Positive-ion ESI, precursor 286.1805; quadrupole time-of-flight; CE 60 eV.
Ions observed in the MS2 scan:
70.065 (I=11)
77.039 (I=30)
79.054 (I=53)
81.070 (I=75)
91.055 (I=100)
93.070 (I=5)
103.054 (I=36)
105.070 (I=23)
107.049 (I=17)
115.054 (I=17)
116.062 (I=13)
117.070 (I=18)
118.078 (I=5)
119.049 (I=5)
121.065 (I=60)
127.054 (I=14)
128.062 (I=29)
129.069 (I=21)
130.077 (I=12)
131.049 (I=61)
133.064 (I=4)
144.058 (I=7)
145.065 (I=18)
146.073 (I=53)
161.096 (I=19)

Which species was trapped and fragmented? [M+H-NH3]+. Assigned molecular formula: C18H26N2O2. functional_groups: amide; methoxy; primary amine; benzene ring; pyrrolidine. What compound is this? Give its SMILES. COc1ccccc1C1CCCN1C(=O)C1CCCC(N)C1.
